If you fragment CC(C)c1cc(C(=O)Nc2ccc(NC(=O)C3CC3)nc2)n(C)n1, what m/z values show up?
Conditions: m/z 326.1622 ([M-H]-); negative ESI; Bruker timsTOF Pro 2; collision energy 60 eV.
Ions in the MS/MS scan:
(106.0405, 24)
(109.0406, 19)
(119.0251, 2)
(134.0357, 100)
(160.0144, 3)
(202.0618, 27)
Collision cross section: 203.2
